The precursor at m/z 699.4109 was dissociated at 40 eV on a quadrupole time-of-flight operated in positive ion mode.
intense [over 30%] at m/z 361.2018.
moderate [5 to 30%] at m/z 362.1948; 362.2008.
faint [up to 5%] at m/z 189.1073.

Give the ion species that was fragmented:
[2M+Na]+
What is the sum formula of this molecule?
C20H26N4O
